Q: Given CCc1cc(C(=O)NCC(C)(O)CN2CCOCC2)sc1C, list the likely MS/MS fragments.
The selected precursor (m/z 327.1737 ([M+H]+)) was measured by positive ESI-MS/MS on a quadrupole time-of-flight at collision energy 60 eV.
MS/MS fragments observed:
155.0340 6
153.0371 100
140.1072 8
138.0141 3
112.1127 4
110.0189 7
108.0805 4
100.0760 7
97.0104 4
92.0617 10
91.0544 22
81.0698 6
Ion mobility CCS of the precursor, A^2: 180.4
